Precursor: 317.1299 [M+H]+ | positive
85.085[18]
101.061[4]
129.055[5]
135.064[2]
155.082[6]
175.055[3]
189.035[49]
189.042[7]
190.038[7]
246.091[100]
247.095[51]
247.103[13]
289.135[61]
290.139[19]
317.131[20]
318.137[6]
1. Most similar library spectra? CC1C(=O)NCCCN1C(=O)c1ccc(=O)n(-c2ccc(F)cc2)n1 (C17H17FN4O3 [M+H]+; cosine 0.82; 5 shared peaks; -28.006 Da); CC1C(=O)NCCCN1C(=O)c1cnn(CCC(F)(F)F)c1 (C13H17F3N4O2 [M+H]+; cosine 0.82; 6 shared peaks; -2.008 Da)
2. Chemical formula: C17H17FN2O3
3. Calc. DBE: 10
4. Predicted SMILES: O=C1NCCCN(C(=O)c2ccc(-c3ccc(F)cc3)o2)C1C
5. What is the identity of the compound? (3S)-4-[5-(4-fluorophenyl)furan-2-carbonyl]-3-methyl-1,4-diazepan-2-one
6. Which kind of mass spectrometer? Bruker timsTOF Pro 2
7. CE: 20 eV
8. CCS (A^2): 174.1
